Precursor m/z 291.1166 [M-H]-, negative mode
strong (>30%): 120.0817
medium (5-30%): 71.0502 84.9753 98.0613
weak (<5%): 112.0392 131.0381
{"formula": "C15H20N2O2S", "smiles": "CCC(=O)N1CSCC1C(=O)Nc1ccc(C)cc1C", "instrument": "Bruker timsTOF Pro 2", "collision_energy": "60 eV", "ccs": "182.3"}
